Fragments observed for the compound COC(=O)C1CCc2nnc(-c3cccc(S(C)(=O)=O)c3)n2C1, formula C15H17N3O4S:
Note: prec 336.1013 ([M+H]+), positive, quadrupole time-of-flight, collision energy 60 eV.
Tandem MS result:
<mz_values>78.033 104.049 171.080 182.029 184.087 196.088 197.095 198.103</mz_values>
<intensity_values>0.12 0.13 0.08 0.08 0.11 0.32 0.55 1.00</intensity_values>
<annotation>"" "" "" "" "C11H10N3+" "C12H10N3+" "" "C12H12N3+"</annotation>
Collision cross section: 179.6
